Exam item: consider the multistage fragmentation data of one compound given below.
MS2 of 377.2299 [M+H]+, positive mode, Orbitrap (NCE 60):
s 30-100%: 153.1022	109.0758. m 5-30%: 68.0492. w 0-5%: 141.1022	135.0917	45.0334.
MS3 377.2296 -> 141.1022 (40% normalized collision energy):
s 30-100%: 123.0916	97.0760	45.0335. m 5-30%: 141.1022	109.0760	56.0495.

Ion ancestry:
C18H29N6O3+ -(C11H16N4O2)-> C7H13N2O+
{"formula": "C18H28N6O3", "smiles": "Cc1nn(CCO)c(C)c1CNC1CCN(c2cc(=O)n(C)c(=O)n2C)C1"}
